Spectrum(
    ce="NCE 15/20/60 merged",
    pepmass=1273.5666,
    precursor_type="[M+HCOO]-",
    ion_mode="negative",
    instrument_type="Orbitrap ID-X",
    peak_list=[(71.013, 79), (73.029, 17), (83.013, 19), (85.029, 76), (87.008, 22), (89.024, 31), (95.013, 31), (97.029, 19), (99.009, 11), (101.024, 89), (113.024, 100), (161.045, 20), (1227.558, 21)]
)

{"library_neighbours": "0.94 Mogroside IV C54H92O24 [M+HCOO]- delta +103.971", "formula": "C56H92O29", "diagnostic_ions": "113.024 = hexuronic-acid or hexose ring fragment", "np_class": "Terpenoids > Steroids", "smiles": "CC1CCC2(OC1)OC1C(O)C3C4CCC5CC(OC6OC(CO)C(OC7OC(CO)C(O)C(OC8OCC(O)C(O)C8O)C7OC7OC(CO)C(O)C(OC8OC(CO)C(O)C(O)C8O)C7O)C(O)C6O)C(O)CC5(C)C4CCC3(C)C1C2C", "name": "Digitonin", "reported_from": "Digitalis purpurea, Digitalis lanata and others"}
